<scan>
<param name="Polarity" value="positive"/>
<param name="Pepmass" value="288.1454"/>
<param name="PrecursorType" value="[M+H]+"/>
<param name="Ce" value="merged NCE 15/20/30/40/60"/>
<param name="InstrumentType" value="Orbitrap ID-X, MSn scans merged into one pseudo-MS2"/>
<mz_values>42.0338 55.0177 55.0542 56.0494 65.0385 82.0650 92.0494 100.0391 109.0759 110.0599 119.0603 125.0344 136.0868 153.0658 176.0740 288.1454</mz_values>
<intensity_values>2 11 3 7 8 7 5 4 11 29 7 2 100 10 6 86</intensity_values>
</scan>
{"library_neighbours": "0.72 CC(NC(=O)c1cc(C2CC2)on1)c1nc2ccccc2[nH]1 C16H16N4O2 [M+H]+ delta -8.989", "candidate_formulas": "C14H17N5O2 (-0.4 ppm), C14H25NOS2 (+1.3 ppm), C9H17F4N5O (+4.2 ppm); 10 CHNOPSFCl formulas within 5 ppm", "formula": "C14H17N5O2", "smiles": "CCn1cc(CNc2ncnc3c2CCC3)c(=O)[nH]c1=O"}
